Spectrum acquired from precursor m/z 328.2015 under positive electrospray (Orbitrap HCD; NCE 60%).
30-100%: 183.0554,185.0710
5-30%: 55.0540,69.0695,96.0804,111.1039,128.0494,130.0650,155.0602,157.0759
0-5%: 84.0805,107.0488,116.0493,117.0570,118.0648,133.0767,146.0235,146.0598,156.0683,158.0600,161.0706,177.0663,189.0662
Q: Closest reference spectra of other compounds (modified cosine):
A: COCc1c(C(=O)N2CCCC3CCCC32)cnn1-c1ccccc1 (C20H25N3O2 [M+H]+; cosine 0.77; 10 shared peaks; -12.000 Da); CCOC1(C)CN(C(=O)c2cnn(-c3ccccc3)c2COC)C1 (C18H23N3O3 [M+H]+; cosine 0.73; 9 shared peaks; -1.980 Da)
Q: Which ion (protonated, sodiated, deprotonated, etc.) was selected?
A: [M+H]+
Q: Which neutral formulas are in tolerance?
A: C19H25N3O2 (-1.4 ppm), C11H27ClFN7O (-2.3 ppm), C14H28F3N3S (-4.2 ppm), C12H30FN5S2 (+4.8 ppm); 14 CHNOPSFCl formulas within 5 ppm
Q: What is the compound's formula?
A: C19H25N3O2
Q: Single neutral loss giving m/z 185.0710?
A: C8H17NO
Q: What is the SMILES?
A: COCc1c(C(=O)N2CC(C)CC(C)C2)cnn1-c1ccccc1
